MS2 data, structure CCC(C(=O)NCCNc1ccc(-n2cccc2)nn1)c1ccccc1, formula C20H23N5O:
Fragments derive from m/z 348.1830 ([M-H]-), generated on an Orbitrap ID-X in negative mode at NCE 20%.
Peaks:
moderate, 5–30 % | 41.998,159.067,202.109
intense, > 30 % | 228.088,348.182
